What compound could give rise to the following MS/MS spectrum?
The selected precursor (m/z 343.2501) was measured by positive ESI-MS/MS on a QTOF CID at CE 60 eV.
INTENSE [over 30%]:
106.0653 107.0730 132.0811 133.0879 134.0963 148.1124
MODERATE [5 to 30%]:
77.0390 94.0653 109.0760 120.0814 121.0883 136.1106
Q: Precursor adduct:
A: [M+H]+
Q: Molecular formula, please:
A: C20H30N4O
Q: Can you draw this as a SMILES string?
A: CCn1cc(C2OCCC2CNCc2cnccc2C(C)(C)C)cn1
